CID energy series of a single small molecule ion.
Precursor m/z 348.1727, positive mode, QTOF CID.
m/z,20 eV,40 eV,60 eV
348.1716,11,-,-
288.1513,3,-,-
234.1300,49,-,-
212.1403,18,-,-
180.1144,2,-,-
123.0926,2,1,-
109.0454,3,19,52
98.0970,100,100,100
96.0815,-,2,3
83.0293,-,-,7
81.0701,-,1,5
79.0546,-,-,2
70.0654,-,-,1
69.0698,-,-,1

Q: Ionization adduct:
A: [M+H]+
Q: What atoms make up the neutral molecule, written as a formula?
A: C18H22FN3O3
Q: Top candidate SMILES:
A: N1(C(=O)Cc2cccc(F)c2)CCCCCC1c1noc(COC)n1
Q: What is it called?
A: 2-(3-fluorophenyl)-1-{2-[5-(methoxymethyl)-1,2,4-oxadiazol-3-yl]azepan-1-yl}ethan-1-one
